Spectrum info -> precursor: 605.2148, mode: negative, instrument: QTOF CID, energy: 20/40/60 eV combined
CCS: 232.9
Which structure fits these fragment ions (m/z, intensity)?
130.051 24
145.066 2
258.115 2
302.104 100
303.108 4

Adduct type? [2M-H]-. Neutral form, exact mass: 303.1107. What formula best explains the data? C16H17NO5. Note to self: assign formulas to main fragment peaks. 302.104 C16H16NO5-, 130.051 C5H8NO3-. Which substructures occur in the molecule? carboxylic acid, amide, benzene ring, morpholine, furan. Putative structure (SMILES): CC(C(=O)N1CCOC(C(=O)O)C1)c1cc2ccccc2o1.
